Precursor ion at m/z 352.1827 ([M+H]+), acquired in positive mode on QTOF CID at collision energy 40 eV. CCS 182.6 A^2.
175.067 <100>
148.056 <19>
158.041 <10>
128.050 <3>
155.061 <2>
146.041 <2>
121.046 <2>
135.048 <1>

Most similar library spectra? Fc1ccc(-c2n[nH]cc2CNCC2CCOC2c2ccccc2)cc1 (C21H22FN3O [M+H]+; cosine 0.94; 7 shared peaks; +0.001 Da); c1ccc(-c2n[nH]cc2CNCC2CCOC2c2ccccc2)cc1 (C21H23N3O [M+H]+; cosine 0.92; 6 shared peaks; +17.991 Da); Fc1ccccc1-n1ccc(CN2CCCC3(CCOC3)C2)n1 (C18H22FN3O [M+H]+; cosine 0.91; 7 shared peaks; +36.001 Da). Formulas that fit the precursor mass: C9H25F3N7O2P (-1.5 ppm), C21H22FN3O (+2.1 ppm), C19H27FNO2P (-2.6 ppm), C16H28F2NO3P (-5.9 ppm), C12H25F4N3O4 (-7.7 ppm); 41 CHNOPSFCl formulas within 10 ppm. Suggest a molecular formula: C21H22FN3O. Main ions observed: 175.067 C10H8FN2+, 158.041 C10H5FN+. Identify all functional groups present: secondary amine, benzene ring, pyrazole, aryl fluoride. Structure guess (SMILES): Fc1ccccc1-c1n[nH]cc1CNCC1CCOC1c1ccccc1. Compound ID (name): {[3-(2-fluorophenyl)-1H-pyrazol-4-yl]methyl}({[(2R,3S)-2-phenyloxolan-3-yl]methyl})amine.
